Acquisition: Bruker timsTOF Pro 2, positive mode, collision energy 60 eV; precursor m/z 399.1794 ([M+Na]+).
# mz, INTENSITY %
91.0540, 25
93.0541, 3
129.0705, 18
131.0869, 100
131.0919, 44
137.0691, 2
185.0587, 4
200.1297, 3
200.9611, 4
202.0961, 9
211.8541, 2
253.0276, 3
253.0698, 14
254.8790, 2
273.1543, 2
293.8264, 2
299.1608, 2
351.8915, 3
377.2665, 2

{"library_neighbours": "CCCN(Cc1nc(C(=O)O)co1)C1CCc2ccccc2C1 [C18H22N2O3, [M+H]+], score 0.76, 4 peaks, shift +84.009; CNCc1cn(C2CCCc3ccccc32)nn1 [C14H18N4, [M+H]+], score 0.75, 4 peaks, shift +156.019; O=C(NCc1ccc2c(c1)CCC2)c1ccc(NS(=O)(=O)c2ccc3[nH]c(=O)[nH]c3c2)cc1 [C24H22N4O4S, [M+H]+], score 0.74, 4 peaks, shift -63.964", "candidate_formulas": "C14H26ClFN8O (-0.1 ppm), C22H24N4O2 (+0.7 ppm), C14H28N6O4S (+2.4 ppm), C22H29FO2S (+7.8 ppm); 68 CHNOPSFCl formulas within 10 ppm", "formula": "C22H24N4O2", "diagnostic_ions": "91.0540 = benzyl/tropylium", "smiles": "Cc1oc(-c2cnn(C)c2)nc1C(=O)N(C1CC1)C1CCCc2ccccc21"}
